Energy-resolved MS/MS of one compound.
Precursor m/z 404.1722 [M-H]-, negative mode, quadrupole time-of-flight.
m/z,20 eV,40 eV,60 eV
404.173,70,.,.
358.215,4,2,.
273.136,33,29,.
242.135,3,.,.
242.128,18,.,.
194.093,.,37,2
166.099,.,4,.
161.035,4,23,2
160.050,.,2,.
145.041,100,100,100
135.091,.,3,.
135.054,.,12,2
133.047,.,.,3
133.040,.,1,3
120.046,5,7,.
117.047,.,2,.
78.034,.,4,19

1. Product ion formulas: 273.136 C14H17N4O2-; 242.128 C14H16N3O-; 194.093 C9H12N3O2-; 161.035 C8H5N2O2-; 145.041 C8H5N2O-; 78.034 C5H4N-
2. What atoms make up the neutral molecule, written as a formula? C22H23N5O3
3. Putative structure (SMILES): O=C(NCC(=O)N1CCCCCC1c1noc(-c2ccccc2)n1)c1cccnc1
